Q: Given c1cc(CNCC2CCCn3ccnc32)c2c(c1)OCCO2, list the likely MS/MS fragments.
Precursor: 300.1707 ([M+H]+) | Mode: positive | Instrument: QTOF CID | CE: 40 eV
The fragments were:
#mass/charge | Relative | assignment
77.0386 | 5 | C6H5+
91.0544 | 5 | C7H7+
93.0700 | 4 | C7H9+
103.0544 | 4 | C8H7+
105.0337 | 4 | C7H5O+
107.0495 | 2 | C7H7O+
121.0675 | 5 | 
123.0921 | 10 | C7H11N2+
149.0604 | 100 | C9H9O2+
CCS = 170.4
